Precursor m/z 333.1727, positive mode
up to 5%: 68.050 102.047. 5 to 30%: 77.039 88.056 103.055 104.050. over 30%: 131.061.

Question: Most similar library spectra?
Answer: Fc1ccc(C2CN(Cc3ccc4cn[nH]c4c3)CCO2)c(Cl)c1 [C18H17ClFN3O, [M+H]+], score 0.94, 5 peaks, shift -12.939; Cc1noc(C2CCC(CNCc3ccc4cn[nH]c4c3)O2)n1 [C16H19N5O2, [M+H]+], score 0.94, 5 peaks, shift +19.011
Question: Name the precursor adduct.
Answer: [M+H]+
Question: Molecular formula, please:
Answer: C17H21FN4O2
Question: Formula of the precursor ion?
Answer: C17H22FN4O2+
Question: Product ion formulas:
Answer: 131.061 C8H7N2+; 104.050 C4H7FNO+; 88.056 C4H7FN+
Question: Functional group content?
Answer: amide; tertiary amine; benzene ring; morpholine; pyrrolidine; pyrazole
Question: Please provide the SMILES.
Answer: O=C(C1CC(F)CN1Cc1ccc2cn[nH]c2c1)N1CCOCC1
Question: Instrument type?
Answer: Bruker timsTOF Pro 2
Question: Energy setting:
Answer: 60 eV
Question: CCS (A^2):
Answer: 175.1
